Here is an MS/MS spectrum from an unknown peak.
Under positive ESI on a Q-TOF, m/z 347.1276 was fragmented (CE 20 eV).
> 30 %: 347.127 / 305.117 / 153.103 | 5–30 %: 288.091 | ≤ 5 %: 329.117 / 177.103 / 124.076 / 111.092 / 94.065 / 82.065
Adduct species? [M+H]+
Enter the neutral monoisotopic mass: 346.1197
Precursor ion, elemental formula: C17H20ClN4O2+
Propose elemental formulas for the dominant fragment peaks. 305.117 C15H18ClN4O+; 288.091 C15H15ClN3O+; 153.103 C8H13N2O+
What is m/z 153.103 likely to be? C8H13N2O+
For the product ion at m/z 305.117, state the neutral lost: C2H2O
Formula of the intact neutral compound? C17H19ClN4O2
What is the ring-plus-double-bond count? 10
Moieties: amide; lactam; tertiary amine; nitrile; benzene ring; pyrrolidine; aryl chloride
Please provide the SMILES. N#Cc1ccc(NC(=O)CCN2C3CCC2CC(=O)NC3)cc1Cl
Name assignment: N-(3-chloro-4-cyanophenyl)-3-{4-oxo-3,9-diazabicyclo[4.2.1]nonan-9-yl}propanamide
